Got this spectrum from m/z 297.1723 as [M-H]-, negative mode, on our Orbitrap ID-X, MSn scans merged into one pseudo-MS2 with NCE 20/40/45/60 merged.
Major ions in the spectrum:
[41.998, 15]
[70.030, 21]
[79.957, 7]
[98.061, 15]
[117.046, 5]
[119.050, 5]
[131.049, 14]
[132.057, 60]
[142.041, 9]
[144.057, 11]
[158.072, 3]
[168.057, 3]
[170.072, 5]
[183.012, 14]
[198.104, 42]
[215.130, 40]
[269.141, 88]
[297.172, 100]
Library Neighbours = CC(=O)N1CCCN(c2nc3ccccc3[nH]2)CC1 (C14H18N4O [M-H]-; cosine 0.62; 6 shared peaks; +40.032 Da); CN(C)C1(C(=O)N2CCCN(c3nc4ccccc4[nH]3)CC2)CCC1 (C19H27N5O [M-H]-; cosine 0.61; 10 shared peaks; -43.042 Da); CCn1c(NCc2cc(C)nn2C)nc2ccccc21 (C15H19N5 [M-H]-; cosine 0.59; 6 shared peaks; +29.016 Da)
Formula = C17H22N4O
Diagnostic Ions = 41.998 = cyanate
Smiles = O=C(NC1CCN(c2nc3ccccc3[nH]2)CC1)C1CCC1
